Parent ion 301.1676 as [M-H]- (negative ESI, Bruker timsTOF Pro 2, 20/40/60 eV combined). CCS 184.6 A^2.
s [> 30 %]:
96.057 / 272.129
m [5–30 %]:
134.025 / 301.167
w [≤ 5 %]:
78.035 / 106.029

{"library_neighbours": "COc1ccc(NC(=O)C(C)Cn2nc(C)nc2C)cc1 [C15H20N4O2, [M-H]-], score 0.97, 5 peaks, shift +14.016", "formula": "C16H22N4O2", "fragments": "272.129 C14H16N4O2-; 134.025 C7H4NO2-; 96.057 C4H6N3-", "smiles": "CCOc1ccc(NC(=O)CC(C)n2nc(C)nc2C)cc1"}
